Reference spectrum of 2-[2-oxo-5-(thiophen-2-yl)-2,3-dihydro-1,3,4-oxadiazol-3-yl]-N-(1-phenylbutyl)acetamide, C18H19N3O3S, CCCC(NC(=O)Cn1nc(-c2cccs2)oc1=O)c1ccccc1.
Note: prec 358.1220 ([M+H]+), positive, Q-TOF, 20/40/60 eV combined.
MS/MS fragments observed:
110.9901 (100),
91.0545 (29) "C7H7+",
226.0282 (15) "C8H8N3O3S+",
155.0277 (9) "C6H7N2OS+",
133.1016 (3) "C10H13+",
82.9948 (2) "C4H3S+"
Collision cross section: 189.2
